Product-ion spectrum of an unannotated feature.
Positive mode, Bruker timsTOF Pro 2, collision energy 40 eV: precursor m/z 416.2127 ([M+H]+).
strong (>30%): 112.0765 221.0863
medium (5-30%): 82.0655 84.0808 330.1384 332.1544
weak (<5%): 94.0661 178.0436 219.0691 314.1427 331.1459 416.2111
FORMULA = C21H29N5O2S
SMILES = CC(C)(C)C(=O)N1CCC(C(=O)N2CCN(c3nc4cccnc4s3)CC2)CC1
